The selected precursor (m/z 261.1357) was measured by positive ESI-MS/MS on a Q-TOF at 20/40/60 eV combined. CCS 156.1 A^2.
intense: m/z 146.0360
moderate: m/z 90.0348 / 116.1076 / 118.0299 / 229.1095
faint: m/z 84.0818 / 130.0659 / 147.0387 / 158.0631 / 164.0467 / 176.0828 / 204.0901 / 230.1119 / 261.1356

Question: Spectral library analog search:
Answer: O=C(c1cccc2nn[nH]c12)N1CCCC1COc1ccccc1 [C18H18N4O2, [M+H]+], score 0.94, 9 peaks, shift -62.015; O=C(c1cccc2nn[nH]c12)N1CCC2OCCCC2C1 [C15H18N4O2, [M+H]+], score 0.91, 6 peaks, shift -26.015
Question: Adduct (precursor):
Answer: [M+H]+
Question: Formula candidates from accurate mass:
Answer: C13H16N4O2 (+4.2 ppm), C10H20N4O2S (-8.7 ppm), C8H14F2N8 (-9.7 ppm); 13 CHNOPSFCl formulas within 10 ppm
Question: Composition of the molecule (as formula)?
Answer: C13H16N4O2
Question: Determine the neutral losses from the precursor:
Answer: CH4O (methanol) to 229.1095
Question: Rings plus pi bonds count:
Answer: 8
Question: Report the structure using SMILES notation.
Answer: COCCN(C(=O)c1cccc2nn[nH]c12)C1CC1
